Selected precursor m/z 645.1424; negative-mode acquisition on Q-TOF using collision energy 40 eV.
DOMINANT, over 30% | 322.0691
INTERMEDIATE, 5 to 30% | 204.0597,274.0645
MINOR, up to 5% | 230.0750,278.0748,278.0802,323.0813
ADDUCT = [2M-H]-
FORMULA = C14H17N3O2S2
PRECURSOR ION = C28H33N6O4S4-
FRAGMENTS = 322.0691 C14H16N3O2S2-, 278.0802 C13H16N3S2-
SMILES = C1CCc2sc3ncnc(NC(CCSC)C(=O)O)c3c21
